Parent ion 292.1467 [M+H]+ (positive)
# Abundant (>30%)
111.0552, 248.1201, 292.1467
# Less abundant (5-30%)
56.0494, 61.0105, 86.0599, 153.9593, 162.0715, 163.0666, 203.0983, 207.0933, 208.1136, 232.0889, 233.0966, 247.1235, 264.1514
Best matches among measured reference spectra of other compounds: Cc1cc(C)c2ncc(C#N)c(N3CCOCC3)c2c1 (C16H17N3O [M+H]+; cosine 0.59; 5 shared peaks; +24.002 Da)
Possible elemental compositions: C10H21F4N3S (+0.7 ppm), C8H18FN9S (+1.5 ppm), C14H23ClFNO2 (-2.4 ppm), C15H18FN3O2 (+3.8 ppm), C9H20F3N3O4 (-4.0 ppm); 11 CHNOPSFCl formulas within 5 ppm
State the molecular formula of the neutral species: C15H18FN3O2
Major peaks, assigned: 248.1201 C13H15FN3O+; 247.1235 C14H16FN2O+; 232.0889 C12H11FN3O+; 207.0933 C11H12FN2O+; 111.0552 C5H7N2O+
Structural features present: lactam, aniline nitrogen, benzene ring, morpholine, aryl fluoride
Please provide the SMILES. C1(c2ccc(N3CCOCC3)c(F)c2)=NNC(=O)CC1C
Which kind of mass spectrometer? Orbitrap ID-X
Collision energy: NCE 45%
